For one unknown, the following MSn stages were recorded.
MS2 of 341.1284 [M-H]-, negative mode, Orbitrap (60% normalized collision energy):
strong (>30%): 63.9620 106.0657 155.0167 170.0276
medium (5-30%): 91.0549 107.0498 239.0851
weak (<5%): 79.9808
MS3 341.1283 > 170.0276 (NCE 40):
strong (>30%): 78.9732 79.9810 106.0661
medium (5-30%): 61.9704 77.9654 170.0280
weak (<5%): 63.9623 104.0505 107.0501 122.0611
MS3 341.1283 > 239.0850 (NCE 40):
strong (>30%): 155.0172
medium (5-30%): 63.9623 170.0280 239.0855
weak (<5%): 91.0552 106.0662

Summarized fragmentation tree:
C14H21N4O4S- -(C7H13N3O2)-> C7H8NO2S-
{"formula": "C14H22N4O4S", "class": "Amino acids, peptides, and analogues", "name": "Tame", "smiles": "COC(=O)C(CCCN=C(N)N)NS(=O)(=O)c1ccc(C)cc1"}
